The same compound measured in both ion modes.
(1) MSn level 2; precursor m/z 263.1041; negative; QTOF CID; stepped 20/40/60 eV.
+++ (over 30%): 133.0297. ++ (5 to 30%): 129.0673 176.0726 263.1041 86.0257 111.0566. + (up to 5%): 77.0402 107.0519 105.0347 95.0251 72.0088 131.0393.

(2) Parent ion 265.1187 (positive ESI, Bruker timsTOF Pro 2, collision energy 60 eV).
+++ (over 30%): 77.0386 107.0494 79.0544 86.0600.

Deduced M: 264.1114 from 263.1041 as [M-H]-; 264.1114 from 265.1187 as [M+H]+.
Q: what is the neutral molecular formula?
C13H16N2O4
Interpreted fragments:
from the [M+H]+ precursor, 107.0494 C7H7O+; 86.0600 C4H8NO+; 79.0544 C6H7+; 77.0386 C6H5+
Give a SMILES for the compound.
O1CCN(C(=O)Cc2ccccc2O)CC1C(N)=O
